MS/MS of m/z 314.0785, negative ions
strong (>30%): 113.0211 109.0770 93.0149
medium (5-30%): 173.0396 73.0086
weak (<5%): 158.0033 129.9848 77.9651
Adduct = [M-H]-
Neutral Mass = 315.0853
Formula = C13H15F2N3O2S
Precursor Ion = C13H14F2N3O2S-
Fragments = 113.0211 C6H3F2-; 109.0770 C6H9N2-; 93.0149 C6H2F-
Smiles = CC(C)n1cnc(S(=O)(=O)NCc2cc(F)ccc2F)c1
Instrument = Bruker timsTOF Pro 2
Collision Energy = 40 eV
Ccs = 173.5
